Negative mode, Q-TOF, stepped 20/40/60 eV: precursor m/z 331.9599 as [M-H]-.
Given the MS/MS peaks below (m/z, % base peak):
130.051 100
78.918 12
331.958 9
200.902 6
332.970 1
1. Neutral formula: C11H12BrNO4S
2. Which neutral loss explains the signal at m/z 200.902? C5H9NO3
3. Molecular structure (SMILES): O=C(O)C1CN(C(=O)Cc2ccc(Br)s2)CCO1
